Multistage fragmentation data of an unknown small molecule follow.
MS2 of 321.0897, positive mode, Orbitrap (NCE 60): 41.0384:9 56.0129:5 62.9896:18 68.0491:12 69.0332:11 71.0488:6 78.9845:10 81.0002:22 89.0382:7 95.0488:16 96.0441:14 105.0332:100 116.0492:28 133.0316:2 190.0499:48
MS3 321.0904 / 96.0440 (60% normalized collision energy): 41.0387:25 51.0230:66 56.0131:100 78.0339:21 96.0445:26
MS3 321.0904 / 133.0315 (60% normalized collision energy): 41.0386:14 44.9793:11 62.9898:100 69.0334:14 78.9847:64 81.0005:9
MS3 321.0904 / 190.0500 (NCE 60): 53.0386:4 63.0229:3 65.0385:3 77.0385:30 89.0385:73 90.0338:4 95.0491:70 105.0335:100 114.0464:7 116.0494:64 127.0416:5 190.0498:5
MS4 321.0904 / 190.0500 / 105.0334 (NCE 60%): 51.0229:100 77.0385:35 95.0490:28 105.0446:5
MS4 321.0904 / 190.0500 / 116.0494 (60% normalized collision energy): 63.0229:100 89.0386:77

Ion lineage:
C15H17N2O4S+, minus C10H11NO3S gives C5H6NO+
C15H17N2O4S+, minus C10H8N2O2 gives C5H9O2S+
{"adduct": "[M+H]+", "formula": "C15H16N2O4S", "smiles": "CS(=O)(=O)C1CCN(C(=O)c2cc(-c3ccccc3)on2)C1"}
